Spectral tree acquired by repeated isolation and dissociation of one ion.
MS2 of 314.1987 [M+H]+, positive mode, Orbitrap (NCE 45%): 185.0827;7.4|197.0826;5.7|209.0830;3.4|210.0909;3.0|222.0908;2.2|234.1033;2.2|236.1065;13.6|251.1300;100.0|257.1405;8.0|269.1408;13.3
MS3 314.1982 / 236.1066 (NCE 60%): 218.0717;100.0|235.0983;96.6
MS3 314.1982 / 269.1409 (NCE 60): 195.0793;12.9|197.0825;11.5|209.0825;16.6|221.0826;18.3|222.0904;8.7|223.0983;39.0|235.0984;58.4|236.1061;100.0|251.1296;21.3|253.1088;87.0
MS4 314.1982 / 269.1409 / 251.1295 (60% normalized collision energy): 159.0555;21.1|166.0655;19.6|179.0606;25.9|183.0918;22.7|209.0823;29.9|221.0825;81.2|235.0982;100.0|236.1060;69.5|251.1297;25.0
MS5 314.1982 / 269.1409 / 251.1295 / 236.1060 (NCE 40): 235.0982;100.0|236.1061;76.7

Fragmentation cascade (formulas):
C17H24N5O+, minus C2H7N gives C15H17N4O+, minus H2O gives C15H15N4+, minus CH3 gives C14H12N4+
{"formula": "C17H23N5O", "smiles": "CCNCc1nc2c(N)nc3ccccc3c2n1CC(C)(C)O", "name": "Gardiquimod"}
